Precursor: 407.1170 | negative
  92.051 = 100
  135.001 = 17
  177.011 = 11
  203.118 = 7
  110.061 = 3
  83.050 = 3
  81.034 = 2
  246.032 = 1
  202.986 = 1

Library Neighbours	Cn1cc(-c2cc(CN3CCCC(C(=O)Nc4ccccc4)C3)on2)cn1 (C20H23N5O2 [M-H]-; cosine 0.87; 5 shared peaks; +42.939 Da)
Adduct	[M-H]-
Neutral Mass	408.1241
Candidate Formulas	C23H21ClN2O3 (+0.5 ppm), C17H16N10OS (+3.3 ppm), C14H14F2N10O3 (+6.0 ppm); 202 CHNOPSFCl formulas within 10 ppm
Formula	C23H21ClN2O3
Fragments	203.118 C12H15N2O-; 177.011 C10H6ClO-; 110.061 C6H8NO-; 92.051 C6H6N-; 83.050 C5H7O-
Smiles	O=C(Nc1ccccc1)C1CCCN(C(=O)c2ccc(-c3ccccc3Cl)o2)C1
Name	1-[5-(2-chlorophenyl)furan-2-carbonyl]-N-phenylpiperidine-3-carboxamide
Instrument	Bruker timsTOF Pro 2
Collision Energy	60 eV
Ccs	196.9
